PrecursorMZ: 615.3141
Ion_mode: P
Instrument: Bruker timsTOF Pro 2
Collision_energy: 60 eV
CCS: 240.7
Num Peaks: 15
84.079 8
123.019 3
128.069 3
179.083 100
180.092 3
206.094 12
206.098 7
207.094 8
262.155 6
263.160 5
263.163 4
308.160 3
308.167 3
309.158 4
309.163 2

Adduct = [2M+H]+
Formula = C15H21N3O4
Fragments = 206.094 C10H12N3O2+, 179.083 C9H11N2O2+, 84.079 C5H10N+
Smiles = C1(C)(C(=O)O)CCN(C(=O)c2ccc(=O)n(CCCC)n2)C1
